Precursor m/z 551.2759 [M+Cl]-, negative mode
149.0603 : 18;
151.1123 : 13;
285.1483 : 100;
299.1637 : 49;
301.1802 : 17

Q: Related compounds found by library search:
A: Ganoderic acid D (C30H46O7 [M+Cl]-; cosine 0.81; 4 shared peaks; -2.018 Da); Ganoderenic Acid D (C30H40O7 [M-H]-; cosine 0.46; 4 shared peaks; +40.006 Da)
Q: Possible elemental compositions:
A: C18H42ClFN10O4 (+0.4 ppm), C22H44F3N4O4P (+2.5 ppm), C30H44O7 (-4.3 ppm); 78 CHNOPSFCl formulas within 5 ppm
Q: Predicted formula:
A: C30H44O7
Q: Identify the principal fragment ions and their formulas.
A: 301.1802 C19H25O3-, 151.1123 C10H15O-, 149.0603 C9H9O2-
Q: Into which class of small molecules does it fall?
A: Triterpenoids
Q: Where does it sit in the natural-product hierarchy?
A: Terpenoids / Triterpenoids / Lanostane, Tirucallane and Euphane triterpenoids
Q: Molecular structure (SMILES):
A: CC(CC(=O)CC(C)C1CC(O)C2(C)C3=C(C(=O)CC12C)C1(C)CCC(=O)C(C)(C)C1CC3O)C(=O)O
Q: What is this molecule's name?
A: Ganoderic acid A
Q: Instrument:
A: Orbitrap ID-X
Q: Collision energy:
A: 60% (normalized)
